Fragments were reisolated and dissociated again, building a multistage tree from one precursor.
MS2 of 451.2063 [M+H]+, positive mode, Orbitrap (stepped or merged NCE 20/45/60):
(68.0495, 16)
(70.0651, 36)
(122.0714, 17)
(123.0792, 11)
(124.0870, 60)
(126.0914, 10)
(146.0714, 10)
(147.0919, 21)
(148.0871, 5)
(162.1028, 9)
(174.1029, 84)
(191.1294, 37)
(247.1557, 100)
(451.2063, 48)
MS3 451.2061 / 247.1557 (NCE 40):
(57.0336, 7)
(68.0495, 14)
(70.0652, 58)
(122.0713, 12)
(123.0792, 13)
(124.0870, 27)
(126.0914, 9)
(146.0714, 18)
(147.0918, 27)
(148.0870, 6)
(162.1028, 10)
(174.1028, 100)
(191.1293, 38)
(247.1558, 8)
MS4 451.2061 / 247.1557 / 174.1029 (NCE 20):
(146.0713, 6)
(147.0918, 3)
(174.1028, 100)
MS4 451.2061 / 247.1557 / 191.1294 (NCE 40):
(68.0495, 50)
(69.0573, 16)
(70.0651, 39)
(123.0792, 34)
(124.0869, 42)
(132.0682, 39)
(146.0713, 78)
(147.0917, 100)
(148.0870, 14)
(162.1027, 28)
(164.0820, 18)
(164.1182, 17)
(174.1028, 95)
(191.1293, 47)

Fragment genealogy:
C21H26F3N6O2+, minus C8H7F3N2O gives C13H19N4O+, minus C3H7NO gives C10H12N3+
C21H26F3N6O2+, minus C8H7F3N2O gives C13H19N4O+, minus C3H4O gives C10H15N4+
1. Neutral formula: C21H25F3N6O2
2. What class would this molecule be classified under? Organoheterocyclic compounds / Pyridopyrimidines
3. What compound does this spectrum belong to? Leniolisib
4. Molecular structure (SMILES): CCC(=O)N1CCC(Nc2ncnc3c2CN(c2cnc(OC)c(C(F)(F)F)c2)CC3)C1
